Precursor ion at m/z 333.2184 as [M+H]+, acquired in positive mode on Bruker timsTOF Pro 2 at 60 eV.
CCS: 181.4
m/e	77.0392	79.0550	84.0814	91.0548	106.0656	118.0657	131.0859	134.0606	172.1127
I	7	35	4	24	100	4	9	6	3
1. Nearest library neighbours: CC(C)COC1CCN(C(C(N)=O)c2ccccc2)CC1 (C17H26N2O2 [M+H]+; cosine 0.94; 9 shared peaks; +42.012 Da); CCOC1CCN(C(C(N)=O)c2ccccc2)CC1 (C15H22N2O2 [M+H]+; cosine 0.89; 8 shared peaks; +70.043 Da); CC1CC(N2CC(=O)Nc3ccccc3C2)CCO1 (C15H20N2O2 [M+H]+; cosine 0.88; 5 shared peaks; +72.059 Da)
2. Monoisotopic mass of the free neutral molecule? 332.2100
3. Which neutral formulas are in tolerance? C18H33ClO3 (-2.1 ppm), C19H28N2O3 (+3.4 ppm), C9H26F2N8O3 (+4.6 ppm), C16H29F5O (-8.2 ppm), C19H31ClF2 (+8.7 ppm); 19 CHNOPSFCl formulas within 10 ppm
4. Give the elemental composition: C19H28N2O3
5. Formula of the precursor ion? C19H29N2O3+
6. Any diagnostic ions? 91.0548 = benzyl/tropylium, 84.0814 = tetrahydropyridinium (piperidine type), 77.0392 = phenyl
7. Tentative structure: C1CCCOC1COC1CCN(C(C(N)=O)c2ccccc2)CC1
